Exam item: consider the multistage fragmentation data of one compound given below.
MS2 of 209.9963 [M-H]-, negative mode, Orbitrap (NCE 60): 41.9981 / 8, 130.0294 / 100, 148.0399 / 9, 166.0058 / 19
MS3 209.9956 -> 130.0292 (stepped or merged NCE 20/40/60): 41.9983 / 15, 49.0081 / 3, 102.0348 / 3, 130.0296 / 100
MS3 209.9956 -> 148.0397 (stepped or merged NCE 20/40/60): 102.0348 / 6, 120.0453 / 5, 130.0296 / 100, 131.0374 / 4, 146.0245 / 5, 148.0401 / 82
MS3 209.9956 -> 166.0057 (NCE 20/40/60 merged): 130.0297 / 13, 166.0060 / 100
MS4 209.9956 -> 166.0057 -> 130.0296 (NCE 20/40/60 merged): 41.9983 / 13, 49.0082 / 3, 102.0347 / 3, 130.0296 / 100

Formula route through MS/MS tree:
C9H5ClNO3- -(CHClO2)-> C8H4NO-
C9H5ClNO3- -(CO2)-> C8H5ClNO- -(ClH)-> C8H4NO-
Assigned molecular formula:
C9H6ClNO3
Write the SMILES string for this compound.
O=C1Cc2cc(C(=O)O)c(Cl)cc2N1
